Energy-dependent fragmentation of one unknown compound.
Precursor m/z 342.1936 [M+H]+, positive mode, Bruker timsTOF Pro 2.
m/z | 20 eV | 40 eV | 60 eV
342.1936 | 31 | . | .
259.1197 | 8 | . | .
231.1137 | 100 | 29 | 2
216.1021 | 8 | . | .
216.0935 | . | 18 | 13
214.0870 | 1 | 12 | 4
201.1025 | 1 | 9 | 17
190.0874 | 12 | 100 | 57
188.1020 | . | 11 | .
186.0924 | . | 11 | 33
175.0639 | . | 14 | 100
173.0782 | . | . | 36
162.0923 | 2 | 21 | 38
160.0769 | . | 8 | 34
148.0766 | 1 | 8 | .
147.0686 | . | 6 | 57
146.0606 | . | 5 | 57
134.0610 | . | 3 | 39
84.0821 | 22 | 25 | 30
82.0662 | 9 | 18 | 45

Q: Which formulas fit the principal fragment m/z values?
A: 175.0639 C8H7N4O+; 162.0923 C10H12NO+; 160.0769 C10H10NO+; 147.0686 C7H7N4+; 146.0606 C9H8NO+; 134.0610 C8H8NO+; 84.0821 C5H10N+; 82.0662 C5H8N+
Q: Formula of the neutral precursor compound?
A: C18H23N5O2
Q: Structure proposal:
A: Cc1ccc2c(c1)OCCN2C(=O)c1nnn(C2CCNCC2)c1C
